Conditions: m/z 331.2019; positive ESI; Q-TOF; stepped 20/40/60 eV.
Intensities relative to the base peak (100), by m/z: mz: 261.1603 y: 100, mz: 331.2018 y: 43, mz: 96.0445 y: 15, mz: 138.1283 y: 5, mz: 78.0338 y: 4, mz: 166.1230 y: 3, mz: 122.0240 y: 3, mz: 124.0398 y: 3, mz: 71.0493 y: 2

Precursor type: [M+H]+
Which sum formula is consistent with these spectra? C19H26N2O3
Identify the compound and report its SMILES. O=C(c1ccnc(OC2CCOC2)c1)N1CCC2(CCCC2)CC1
Chemical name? 8-[2-(oxolan-3-yloxy)pyridine-4-carbonyl]-8-azaspiro[4.5]decane
